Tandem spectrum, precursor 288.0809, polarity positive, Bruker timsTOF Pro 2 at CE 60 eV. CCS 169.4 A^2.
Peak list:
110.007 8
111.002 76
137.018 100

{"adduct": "[M+H]+", "formula": "C14H13N3O2S", "fragments": "137.018 C6H5N2S+", "smiles": "COc1cccc(NC(=O)Cc2cn3ccsc3n2)c1"}
